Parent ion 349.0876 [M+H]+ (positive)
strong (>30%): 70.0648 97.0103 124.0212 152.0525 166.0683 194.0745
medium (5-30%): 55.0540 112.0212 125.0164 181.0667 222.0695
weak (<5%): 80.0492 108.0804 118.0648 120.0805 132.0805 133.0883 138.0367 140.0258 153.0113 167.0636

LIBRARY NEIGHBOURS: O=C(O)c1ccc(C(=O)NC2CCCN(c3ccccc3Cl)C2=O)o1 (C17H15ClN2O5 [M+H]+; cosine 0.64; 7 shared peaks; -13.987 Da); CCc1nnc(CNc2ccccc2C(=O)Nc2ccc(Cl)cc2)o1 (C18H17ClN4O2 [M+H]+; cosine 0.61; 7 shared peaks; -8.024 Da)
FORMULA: C16H17ClN4OS
GROUPS: amide, thioether, benzene ring, pyrrolidine, aryl chloride
SMILES: O=C(CSc1ccc(N2CCCC2)nn1)Nc1ccc(Cl)cc1
NAME: N~1~-(4-CHLOROPHENYL)-2-{[6-(1-PYRROLIDINYL)-3-PYRIDAZINYL]SULFANYL}ACETAMIDE
INSTRUMENT: Orbitrap ID-X
COLLISION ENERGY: NCE 60
